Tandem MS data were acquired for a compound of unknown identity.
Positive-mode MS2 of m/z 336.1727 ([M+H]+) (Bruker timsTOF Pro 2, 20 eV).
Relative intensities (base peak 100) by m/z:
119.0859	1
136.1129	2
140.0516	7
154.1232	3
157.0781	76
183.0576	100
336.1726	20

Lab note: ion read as [M+H]+, so M = 336.1727 - 1.0073 = 335.1654 Da.
The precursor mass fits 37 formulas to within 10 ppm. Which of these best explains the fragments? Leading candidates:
C14H23F2N3O4 -0.7 ppm, 100%
C17H22FN3O3 +2.7 ppm, 100%
C13H21N9S +4.1 ppm, 100%
C10H25N9S2 -6.0 ppm, 100%
Both C17H22FN3O3 and C13H21N9S account for the product ions equally. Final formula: C17H22FN3O3 (+2.7 ppm, RDBE 8).
Here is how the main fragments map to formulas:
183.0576 C8H8FN2O2+, loss of C9H15NO
157.0781 C7H10FN2O+, loss of C10H13NO2
140.0516 C7H7FNO+, loss of C10H16N2O2
It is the C17H22FN3O3 compound drawn as COc1ccnc(CNC(=O)NCC23CC2COC32CCC2)c1F.
